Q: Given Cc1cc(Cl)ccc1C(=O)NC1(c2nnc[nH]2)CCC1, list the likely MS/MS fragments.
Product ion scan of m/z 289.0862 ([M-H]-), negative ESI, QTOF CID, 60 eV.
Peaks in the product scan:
Product m/z: 245.0245 192.0216 120.0567 109.0511 105.0330 93.0206 92.0250 68.0255
Abundance: 0.05 0.07 1.00 0.53 0.32 0.67 0.47 0.15
Ion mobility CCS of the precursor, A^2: 170.3
